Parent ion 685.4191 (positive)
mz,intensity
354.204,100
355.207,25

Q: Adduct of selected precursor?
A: [2M+Na]+
Q: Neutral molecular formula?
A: C20H29NO3
Q: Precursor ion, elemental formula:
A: C40H58N2NaO6+
Q: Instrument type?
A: Bruker timsTOF Pro 2
Q: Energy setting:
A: 40 eV
Q: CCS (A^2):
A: 267.0
